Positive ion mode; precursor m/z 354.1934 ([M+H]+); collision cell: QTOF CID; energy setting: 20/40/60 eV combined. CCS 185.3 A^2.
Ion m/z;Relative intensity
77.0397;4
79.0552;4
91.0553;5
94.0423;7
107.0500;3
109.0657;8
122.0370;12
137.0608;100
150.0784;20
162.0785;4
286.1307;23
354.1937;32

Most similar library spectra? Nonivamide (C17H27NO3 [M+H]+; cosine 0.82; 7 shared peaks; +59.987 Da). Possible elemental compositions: C14H26F3N5S (+0.1 ppm), C19H23N5O2 (+2.7 ppm), C16H27ClF3N3 (+4.4 ppm), C14H29FN3O4P (-5.2 ppm), C14H21F2N9 (-7.6 ppm); 33 CHNOPSFCl formulas within 10 ppm. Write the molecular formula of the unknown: C19H23N5O2. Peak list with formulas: 286.1307 C14H16N5O2+; 162.0785 C7H8N5+; 150.0784 C6H8N5+; 137.0608 C8H9O2+; 109.0657 C7H9O+; 91.0553 C7H7+; 79.0552 C6H7+; 77.0397 C6H5+. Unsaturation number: 11. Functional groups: methoxy, benzene ring, pyrazole, pyrimidine. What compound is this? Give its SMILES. COc1cccc(CNc2ncnc3c2cnn3C)c1OC1CCCC1. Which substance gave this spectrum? N-{[2-(cyclopentyloxy)-3-methoxyphenyl]methyl}-1-methyl-1H-pyrazolo[3,4-d]pyrimidin-4-amine.
